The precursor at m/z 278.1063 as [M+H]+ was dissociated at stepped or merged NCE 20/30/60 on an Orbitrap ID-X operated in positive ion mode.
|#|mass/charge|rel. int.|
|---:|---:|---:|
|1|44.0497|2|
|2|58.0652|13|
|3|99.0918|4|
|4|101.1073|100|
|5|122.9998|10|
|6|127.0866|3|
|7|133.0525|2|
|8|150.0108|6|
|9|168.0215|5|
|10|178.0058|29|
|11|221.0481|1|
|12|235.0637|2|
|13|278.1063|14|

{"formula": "C14H16ClN3O", "smiles": "C(=O)(c1cc2cc(Cl)ccc2[nH]1)N1CCN(C)CC1"}
